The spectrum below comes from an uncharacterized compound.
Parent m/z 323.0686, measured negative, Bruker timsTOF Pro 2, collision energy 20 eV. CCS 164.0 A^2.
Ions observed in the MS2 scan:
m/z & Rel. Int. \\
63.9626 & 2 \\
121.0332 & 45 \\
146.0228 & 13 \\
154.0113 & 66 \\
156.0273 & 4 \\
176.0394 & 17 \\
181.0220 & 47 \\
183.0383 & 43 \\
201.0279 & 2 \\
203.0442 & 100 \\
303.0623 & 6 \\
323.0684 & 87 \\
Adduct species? [M-H]-
Ion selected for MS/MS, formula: C12H14F3N2O3S-
Annotate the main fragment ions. 203.0442 C8H6F3N2O-; 181.0220 C8H3F2N2O-; 176.0394 C6H10NO3S-; 154.0113 C7H2F2NO-; 121.0332 C4H9O2S-
Give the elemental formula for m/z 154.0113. C7H2F2NO-
Suggest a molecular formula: C12H15F3N2O3S
What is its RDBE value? 5
Does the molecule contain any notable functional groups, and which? amide; sulfonamide; benzene ring; aryl fluoride
Compound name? 2-(butane-1-sulfonamido)-N-(2,3,4-trifluorophenyl)acetamide
Deduced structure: CCCCS(=O)(=O)NCC(=O)Nc1ccc(F)c(F)c1F
